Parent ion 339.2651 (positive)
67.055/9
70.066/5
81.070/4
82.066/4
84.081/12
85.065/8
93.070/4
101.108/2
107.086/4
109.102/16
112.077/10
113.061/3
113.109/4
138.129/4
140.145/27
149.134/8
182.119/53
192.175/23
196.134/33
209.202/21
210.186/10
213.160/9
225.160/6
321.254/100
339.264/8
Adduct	[M+H]+
Candidate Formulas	C12H34N8OS (+0.6 ppm), C19H34N2O3 (+2.6 ppm), C12H31FN8O2 (+7.2 ppm), C19H37ClF2 (+7.8 ppm), C17H33F3N2O (+9.8 ppm); 13 CHNOPSFCl formulas within 10 ppm
Formula	C19H34N2O3
Fragments	321.254 C19H33N2O2+; 209.202 C13H25N2+; 196.134 C11H18NO2+; 192.175 C13H22N+; 182.119 C10H16NO2+; 140.145 C9H18N+; 109.102 C8H13+; 84.081 C5H10N+
Diagnostic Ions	84.081 = tetrahydropyridinium (piperidine type)
Rdbe	4
Smiles	CC1CCC(O)(CN2CCC(NC(=O)C3CCOCC3)CC2)CC1
Instrument	Bruker timsTOF Pro 2
Collision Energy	40 eV
Ccs	187.1
